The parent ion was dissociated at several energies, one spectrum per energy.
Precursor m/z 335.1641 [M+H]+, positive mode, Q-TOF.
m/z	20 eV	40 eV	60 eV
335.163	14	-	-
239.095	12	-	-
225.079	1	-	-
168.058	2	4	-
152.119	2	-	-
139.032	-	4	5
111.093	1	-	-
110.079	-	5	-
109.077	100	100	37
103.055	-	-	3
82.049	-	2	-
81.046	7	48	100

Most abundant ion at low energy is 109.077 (C6H9N2+); at high energy it is 81.046 (C4H5N2+).
Can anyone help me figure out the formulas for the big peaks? 239.095 C12H16ClN2O+; 109.077 C6H9N2+; 81.046 C4H5N2+
Formula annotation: C17H23ClN4O
Candidate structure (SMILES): CCn1nccc1CN(C)CC(=O)NCCc1ccc(Cl)cc1
